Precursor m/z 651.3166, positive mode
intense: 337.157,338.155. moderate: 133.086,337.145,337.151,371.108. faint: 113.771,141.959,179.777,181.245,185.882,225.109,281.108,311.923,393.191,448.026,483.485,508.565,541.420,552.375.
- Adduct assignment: [2M+Na]+
- Suggest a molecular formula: C18H22N2O3
- Elucidated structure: COC1(CNC(=O)c2c[nH]c(=O)c3ccccc23)CCCCC1
- Structure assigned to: N-[(1-methoxycyclohexyl)methyl]-1-oxo-1,2-dihydroisoquinoline-4-carboxamide
- Instrument: Bruker timsTOF Pro 2
- CE: 20/40/60 eV combined
- CCS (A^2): 252.0
